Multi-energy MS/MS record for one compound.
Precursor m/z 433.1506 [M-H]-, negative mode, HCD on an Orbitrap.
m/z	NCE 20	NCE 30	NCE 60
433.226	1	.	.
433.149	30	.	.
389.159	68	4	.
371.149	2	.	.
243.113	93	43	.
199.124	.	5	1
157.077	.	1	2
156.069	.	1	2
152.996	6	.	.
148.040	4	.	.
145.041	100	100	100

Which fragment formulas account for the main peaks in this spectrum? 389.159 C22H21N4O3-; 243.113 C14H15N2O2-. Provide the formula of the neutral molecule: C23H22N4O5. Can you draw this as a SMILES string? CC1(C)NC2N(C1=O)c1ccccc1C2(O)CC(C(=O)O)n1cnc2ccccc2c1=O. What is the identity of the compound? Tryptoquivaline Q.
